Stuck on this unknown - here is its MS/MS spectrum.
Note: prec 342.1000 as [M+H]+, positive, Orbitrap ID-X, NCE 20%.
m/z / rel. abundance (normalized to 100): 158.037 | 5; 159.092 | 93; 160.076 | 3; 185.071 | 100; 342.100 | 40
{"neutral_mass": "341.0931", "precursor_ion": "C18H17ClN3O2+", "fragments": "185.071 C11H9N2O+, 159.092 C10H11N2+, 158.037 C7H9ClNO+", "formula": "C18H16ClN3O2", "rdbe": "12", "class": "Quinolines and derivatives", "groups": "methoxy; urea; benzene ring; pyridine; aryl chloride", "smiles": "COc1ccc(Cl)cc1NC(=O)Nc1cc(C)nc2ccccc12"}
